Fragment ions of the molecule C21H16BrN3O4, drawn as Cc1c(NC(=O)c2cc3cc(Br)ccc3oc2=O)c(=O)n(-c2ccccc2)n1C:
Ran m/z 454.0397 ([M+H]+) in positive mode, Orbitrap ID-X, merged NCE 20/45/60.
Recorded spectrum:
strong (>30%): 268.9443 454.0391
medium (5-30%): 236.9545 436.0285
weak (<5%): 56.0494 166.9493 222.9391 250.9344
